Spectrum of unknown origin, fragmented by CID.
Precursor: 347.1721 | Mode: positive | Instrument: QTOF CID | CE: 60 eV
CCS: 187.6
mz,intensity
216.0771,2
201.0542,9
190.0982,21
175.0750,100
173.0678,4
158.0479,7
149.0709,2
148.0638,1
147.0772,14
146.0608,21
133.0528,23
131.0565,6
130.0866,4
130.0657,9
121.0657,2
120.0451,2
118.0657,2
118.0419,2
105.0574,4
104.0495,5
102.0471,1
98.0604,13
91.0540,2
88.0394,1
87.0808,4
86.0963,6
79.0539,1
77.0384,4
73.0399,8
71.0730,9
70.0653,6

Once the [M+H]+ adduct is accounted for, M = 347.1721 - 1.0073 = 346.1648 Da.
Got 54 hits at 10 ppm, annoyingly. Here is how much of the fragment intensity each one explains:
C10H22N10O2S +0.1 ppm, 100%
C17H22N4O4 +2.1 ppm, 100%
C15H19FN8O -5.1 ppm, 100%
C10H19FN10O3 +6.5 ppm, 100%
Tie-break: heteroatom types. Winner C17H22N4O4 (+2.1 ppm, RDBE 9); runner-up C10H22N10O2S needs more element kinds.
The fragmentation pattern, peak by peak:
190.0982 C10H12N3O+, loss of C7H11NO3
158.0479 C9H6N2O+, loss of C8H17N2O3
130.0866 C6H12NO2+, loss of C11H11N3O2
98.0604 C5H8NO+, loss of C12H15N3O3
87.0808 C5H11O+, loss of C12H12N4O3
86.0963 C5H12N+, loss of C12H11N3O4
77.0384 C6H5+, loss of C11H18N4O4; phenyl
71.0730 C4H9N+, loss of C13H14N3O4
70.0653 C4H8N+, loss of C13H15N3O4
Interpreted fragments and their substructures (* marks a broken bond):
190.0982 *Nc1cc(-c2ccccc2OC)n[nH]1
158.0479 *Oc1ccccc1-c1cc(*)[nH]n1
130.0866 *C(NC(=O)OC)C(C)C
87.0808 *C(=O)C(*)C(C)C
Thus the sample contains methyl N-(1-{[3-(2-methoxyphenyl)-1H-pyrazol-5-yl]carbamoyl}-2-methylpropyl)carbamate (C17H22N4O4), drawn as COC(=O)NC(C(=O)Nc1cc(-c2ccccc2OC)n[nH]1)C(C)C.
